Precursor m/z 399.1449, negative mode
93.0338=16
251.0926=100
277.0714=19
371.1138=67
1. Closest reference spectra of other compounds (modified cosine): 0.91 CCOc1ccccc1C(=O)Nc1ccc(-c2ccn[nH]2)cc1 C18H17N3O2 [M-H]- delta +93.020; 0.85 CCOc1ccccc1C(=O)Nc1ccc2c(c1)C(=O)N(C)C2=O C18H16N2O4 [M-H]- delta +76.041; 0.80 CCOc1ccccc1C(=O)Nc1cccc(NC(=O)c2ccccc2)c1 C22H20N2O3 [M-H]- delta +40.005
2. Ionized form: [M-H]-
3. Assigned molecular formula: C23H20N4O3
4. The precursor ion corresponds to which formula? C23H19N4O3-
5. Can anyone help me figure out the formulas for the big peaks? 371.1138 C21H15N4O3-; 277.0714 C15H9N4O2-; 251.0926 C14H11N4O-; 93.0338 C6H5O-
6. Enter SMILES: CCOc1ccccc1C(=O)Nc1ccc(-n2c(C)nc3ncccc3c2=O)cc1
7. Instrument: Orbitrap ID-X
8. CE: NCE 45%
